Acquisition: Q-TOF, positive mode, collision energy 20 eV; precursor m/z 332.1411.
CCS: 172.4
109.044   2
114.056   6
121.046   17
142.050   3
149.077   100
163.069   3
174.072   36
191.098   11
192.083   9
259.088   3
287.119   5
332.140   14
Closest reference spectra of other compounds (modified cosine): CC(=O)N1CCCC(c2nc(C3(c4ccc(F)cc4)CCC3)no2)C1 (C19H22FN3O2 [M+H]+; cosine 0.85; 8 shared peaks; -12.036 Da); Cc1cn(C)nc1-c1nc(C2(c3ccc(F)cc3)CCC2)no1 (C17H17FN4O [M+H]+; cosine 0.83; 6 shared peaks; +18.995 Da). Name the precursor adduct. [M+H]+. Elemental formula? C17H18FN3O3. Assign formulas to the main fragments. 191.098 C11H12FN2+; 149.077 C10H10F+; 121.046 C8H6F+. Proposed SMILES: NC(=O)C1CCC(c2nc(C3(c4ccc(F)cc4)CCC3)no2)O1.
